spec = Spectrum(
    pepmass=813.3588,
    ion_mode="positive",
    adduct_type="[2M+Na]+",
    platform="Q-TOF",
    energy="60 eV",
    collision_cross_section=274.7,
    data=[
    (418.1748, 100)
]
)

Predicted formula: C22H25N3O4
Which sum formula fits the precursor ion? C44H50N6NaO8+
Key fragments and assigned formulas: 418.1748 C22H25N3NaO4+
